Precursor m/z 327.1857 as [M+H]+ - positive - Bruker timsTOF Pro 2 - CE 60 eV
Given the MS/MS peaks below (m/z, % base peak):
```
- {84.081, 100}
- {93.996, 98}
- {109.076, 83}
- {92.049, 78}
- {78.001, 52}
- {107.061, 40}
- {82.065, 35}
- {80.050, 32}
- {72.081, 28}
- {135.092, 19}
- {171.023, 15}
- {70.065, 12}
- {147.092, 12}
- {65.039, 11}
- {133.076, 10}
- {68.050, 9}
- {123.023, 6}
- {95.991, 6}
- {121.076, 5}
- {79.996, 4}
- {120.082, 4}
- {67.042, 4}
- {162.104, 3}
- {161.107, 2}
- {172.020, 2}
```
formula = C15H26N4O2S
smiles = Cc1cccc(NC2CCN(S(=O)(=O)N(C)C(C)C)CC2)n1
